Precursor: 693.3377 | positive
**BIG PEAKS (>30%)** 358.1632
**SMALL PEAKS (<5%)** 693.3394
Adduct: [2M+Na]+
Formula: C18H25NO5
Fragments: 358.1632 C18H25NNaO5+
Instrument: Bruker timsTOF Pro 2
Collision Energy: stepped 20/40/60 eV
Ccs: 257.7
